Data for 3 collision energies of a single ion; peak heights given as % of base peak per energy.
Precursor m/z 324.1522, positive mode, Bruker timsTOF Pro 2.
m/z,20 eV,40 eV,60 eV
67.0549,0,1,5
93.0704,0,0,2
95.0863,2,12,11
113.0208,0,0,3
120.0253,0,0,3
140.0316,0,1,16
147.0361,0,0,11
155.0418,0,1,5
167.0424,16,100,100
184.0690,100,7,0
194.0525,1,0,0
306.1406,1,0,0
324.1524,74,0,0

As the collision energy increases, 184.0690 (C8H8F2N3+) gives way to 167.0424 (C8H5F2N2+) as the dominant ion.
Adduct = [M+H]+
Fragments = 184.0690 C8H8F2N3+; 167.0424 C8H5F2N2+; 95.0863 C7H11+
Formula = C16H19F2N3O2
Smiles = O=C(NCc1nc2c(F)c(F)ccc2[nH]1)C(O)C1CCCCC1
